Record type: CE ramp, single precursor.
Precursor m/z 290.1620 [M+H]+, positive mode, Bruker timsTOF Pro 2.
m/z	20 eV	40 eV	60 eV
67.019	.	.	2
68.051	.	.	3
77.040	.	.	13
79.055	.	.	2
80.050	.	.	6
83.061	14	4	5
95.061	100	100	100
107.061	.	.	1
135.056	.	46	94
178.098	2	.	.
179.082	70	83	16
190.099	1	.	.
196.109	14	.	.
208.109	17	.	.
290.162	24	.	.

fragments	208.109 C10H14N3O2+, 196.109 C9H14N3O2+, 179.082 C9H11N2O2+, 135.056 C7H7N2O+, 95.061 C5H7N2+, 83.061 C4H7N2+
formula	C14H19N5O2
smiles	Cc1n[nH]cc1CNC(=O)c1n[nH]c2c1CC(C)OC2C
name	rac-(5R,7S)-5,7-dimethyl-N-[(3-methyl-1H-pyrazol-4-yl)methyl]-1H,4H,5H,7H-pyrano[3,4-c]pyrazole-3-carboxamide
